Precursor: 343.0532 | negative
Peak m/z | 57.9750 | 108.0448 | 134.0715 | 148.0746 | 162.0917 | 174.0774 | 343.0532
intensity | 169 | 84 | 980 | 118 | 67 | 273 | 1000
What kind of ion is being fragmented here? [M-H]-. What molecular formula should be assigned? C15H13ClN6S. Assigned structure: CC(C)c1cc(-c2nnc3sc(-c4ccccc4Cl)nn23)n[nH]1. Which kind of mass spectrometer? Orbitrap ID-X. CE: NCE 20/45/60 merged.
